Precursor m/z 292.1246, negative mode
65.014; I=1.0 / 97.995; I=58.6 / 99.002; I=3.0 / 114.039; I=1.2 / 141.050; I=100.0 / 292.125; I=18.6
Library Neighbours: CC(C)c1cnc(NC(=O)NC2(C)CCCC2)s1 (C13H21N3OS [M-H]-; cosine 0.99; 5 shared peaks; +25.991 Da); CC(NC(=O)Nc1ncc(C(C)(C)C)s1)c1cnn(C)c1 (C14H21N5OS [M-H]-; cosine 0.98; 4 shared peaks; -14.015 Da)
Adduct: [M-H]-
Formula: C13H19N5OS
Precursor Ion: C13H18N5OS-
Fragments: 141.050 C6H9N2S-; 99.002 C3H3N2S-; 97.995 C3H2N2S-
Smiles: Cc1c(CNC(=O)Nc2ncc(C(C)C)s2)cnn1C
Instrument: Bruker timsTOF Pro 2
Collision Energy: 20/40/60 eV combined
Ccs: 176.8
